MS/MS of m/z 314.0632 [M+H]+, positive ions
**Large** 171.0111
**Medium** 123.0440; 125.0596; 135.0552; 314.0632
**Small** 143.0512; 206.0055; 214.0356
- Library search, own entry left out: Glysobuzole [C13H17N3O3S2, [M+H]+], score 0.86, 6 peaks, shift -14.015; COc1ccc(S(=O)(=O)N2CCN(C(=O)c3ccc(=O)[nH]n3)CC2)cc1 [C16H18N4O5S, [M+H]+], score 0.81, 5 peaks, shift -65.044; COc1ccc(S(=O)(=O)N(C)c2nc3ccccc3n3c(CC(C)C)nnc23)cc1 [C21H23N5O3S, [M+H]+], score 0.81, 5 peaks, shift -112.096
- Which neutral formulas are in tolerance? C12H15N3O3S2 (+1.4 ppm), C9H8FN7O5 (-3.7 ppm), C8H16Cl2F3N3O2 (-4.0 ppm), C7H7F4N7O3 (+4.1 ppm); 34 CHNOPSFCl formulas within 5 ppm
- Suggest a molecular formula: C12H15N3O3S2
- Write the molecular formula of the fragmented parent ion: C12H16N3O3S2+
- Molecular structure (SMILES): COc1ccc(S(=O)(=O)Nc2nnc(C(C)C)s2)cc1
- Instrument: Orbitrap ID-X
- Collision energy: 30% (normalized)
